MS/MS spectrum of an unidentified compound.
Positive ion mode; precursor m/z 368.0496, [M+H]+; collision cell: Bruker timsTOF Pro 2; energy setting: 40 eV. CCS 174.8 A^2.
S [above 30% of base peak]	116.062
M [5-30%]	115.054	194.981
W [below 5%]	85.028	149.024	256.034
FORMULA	C16H18BrNO4
SMILES	O=C(O)CC1CN(C(=O)C2(c3ccc(Br)cc3)CC2)CCO1
